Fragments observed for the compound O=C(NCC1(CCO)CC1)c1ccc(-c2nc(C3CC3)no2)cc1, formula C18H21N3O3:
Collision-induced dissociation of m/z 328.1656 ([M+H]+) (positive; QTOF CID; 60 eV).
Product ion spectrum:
-----
75.0232:70
76.0310:104
77.0387:48
79.0546:67
81.0700:39
103.0182:161
104.0260:999
115.0546:34
121.0528:32
132.0209:40
140.0500:57
148.0397:36
-----
Collision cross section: 189.2
